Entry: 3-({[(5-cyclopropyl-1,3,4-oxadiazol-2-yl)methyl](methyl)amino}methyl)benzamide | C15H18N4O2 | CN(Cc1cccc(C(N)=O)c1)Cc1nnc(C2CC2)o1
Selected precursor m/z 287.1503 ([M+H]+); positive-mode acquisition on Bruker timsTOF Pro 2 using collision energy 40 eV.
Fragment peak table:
strong (>30%): 134.0607
medium (5-30%): 106.0655 177.1026
CCS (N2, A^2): 164.8
